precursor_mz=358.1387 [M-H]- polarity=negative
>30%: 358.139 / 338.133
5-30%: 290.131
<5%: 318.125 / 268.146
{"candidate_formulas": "C16H20F3N3O3 (+0.8 ppm), C12H22N7O4P (-3.1 ppm), C9H17F4N9O2 (+5.1 ppm), C16H23F2N3O2S (-5.4 ppm); 71 CHNOPSFCl formulas within 10 ppm", "formula": "C16H20F3N3O3", "fragments": "338.133 C16H18F2N3O3-, 290.131 C15H17FN3O2-", "smiles": "CCN(CC(C)OC)C(=O)c1ccc2c(c1)[nH]c(=O)n2CC(F)(F)F", "name": "N-ethyl-N-(2-methoxypropyl)-2-oxo-1-(2,2,2-trifluoroethyl)-2,3-dihydro-1H-1,3-benzodiazole-5-carboxamide", "instrument": "Bruker timsTOF Pro 2", "collision_energy": "20 eV", "ccs": "182.8"}
